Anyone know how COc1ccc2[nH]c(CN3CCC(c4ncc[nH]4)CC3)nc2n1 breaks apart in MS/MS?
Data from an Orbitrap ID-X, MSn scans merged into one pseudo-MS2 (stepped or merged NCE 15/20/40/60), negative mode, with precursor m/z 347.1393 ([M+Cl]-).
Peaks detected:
{"mz_array": [93.0458, 146.0358, 147.0436, 148.0879, 150.1034, 160.0516, 174.0544, 187.0622, 311.1624],
 "intensity_array": [4, 9, 15, 13, 100, 2, 3, 4, 100],
 "annotation": ["C5H5N2-", "C7H4N3O-", "", "C8H10N3-", "C8H12N3-", "C8H6N3O-", "", "C9H7N4O-", "C16H19N6O-"]}
